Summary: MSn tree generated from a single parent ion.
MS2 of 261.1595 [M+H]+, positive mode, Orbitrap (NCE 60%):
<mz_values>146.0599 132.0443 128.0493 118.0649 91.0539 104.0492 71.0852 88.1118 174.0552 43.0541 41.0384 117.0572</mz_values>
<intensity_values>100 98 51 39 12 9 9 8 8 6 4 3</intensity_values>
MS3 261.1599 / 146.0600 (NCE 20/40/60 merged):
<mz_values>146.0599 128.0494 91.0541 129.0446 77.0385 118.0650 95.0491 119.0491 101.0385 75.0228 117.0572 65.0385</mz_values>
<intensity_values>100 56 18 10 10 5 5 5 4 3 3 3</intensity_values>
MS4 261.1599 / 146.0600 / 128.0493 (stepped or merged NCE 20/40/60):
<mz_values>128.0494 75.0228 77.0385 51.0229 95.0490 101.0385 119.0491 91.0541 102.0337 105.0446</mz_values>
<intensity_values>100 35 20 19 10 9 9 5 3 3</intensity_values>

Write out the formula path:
C15H21N2O2+, minus C6H13NO gives C9H8NO+, minus H2O gives C9H6N+
Question: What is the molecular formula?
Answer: C15H20N2O2
Question: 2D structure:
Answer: c1cccc2c(C(NCCC(C)C)C(=O)O)c[nH]c12
